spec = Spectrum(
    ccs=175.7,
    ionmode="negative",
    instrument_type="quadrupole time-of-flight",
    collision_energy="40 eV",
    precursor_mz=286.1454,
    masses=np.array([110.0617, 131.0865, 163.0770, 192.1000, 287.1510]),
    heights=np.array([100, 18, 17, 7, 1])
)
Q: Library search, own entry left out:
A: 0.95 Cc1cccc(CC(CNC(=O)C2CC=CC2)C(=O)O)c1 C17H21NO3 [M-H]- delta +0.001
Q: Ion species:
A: [M-H]-
Q: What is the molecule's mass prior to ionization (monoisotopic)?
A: 287.1521
Q: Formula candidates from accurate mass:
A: C10H21N7OS (-0.5 ppm), C8H23FN5O3P (+1.5 ppm), C17H21NO3 (+1.9 ppm), C12H22ClN5O (+4.8 ppm), C15H18FN5 (-6.8 ppm); 16 CHNOPSFCl formulas within 10 ppm
Q: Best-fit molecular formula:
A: C17H21NO3
Q: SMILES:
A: Cc1ccccc1CC(CNC(=O)C1CC=CC1)C(=O)O
Q: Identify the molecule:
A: 3-[(cyclopent-3-en-1-yl)formamido]-2-[(2-methylphenyl)methyl]propanoic acid
